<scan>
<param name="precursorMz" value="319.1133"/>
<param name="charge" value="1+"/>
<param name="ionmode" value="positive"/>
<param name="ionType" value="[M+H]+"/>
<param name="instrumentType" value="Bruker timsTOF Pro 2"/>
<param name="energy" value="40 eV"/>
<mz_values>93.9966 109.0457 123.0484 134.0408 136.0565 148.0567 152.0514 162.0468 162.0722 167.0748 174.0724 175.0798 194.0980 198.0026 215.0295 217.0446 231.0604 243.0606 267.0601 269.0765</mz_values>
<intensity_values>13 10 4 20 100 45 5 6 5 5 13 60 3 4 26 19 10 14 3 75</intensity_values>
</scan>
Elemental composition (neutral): C13H19FN2O4S. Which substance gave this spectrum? 3-fluoro-4-[(2S,4R)-2-(hydroxymethyl)-4-methoxypyrrolidin-1-yl]-N-methylbenzene-1-sulfonamide. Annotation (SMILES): CNS(=O)(=O)c1ccc(N2CC(OC)CC2CO)c(F)c1.
